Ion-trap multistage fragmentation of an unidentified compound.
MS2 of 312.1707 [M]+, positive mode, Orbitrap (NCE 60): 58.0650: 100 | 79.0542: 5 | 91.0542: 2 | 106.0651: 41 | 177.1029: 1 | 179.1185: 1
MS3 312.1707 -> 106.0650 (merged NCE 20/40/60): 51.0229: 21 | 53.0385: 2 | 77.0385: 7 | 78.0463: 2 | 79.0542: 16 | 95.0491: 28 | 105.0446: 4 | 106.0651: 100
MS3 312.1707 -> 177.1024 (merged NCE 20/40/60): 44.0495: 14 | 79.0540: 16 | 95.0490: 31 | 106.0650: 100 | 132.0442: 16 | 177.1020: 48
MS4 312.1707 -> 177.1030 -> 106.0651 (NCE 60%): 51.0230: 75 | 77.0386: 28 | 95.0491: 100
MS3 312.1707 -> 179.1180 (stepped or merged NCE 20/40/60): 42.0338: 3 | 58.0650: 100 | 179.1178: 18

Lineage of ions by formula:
C18H22N3O2+ -(C11H14N2O2)-> C7H8N+
C18H22N3O2+ -(C8H9NO)-> C10H13N2O+ -(C3H5NO)-> C7H8N+
C18H22N3O2+ -(C8H7NO)-> C10H15N2O+
Molecular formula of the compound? C18H22N3O2+
Which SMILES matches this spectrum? C[N+](C)(CC(=O)Nc1ccccc1)CC(=O)Nc1ccccc1
Give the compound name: Carcainium
